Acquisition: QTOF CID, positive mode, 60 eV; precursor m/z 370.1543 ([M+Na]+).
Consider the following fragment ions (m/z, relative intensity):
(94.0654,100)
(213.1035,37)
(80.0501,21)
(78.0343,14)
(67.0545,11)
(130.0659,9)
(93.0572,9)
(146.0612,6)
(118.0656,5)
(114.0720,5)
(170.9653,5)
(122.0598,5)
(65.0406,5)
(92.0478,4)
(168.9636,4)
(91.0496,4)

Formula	C18H22FN3O3
Smiles	N#Cc1ccccc1OCCN1CC(F)CC1C(=O)N1CCOCC1
